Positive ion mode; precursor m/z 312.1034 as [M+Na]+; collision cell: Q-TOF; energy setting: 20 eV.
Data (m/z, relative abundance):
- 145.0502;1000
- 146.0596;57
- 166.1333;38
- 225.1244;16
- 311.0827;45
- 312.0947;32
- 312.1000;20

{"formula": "C16H19NO2S", "fragments": "145.0502 C7H8NNaO+", "name": "4-{[(3,5-dimethylphenyl)methanesulfinyl]methyl}-1-methyl-1,2-dihydropyridin-2-one", "smiles": "Cc1cc(C)cc(CS(=O)Cc2ccn(C)c(=O)c2)c1"}
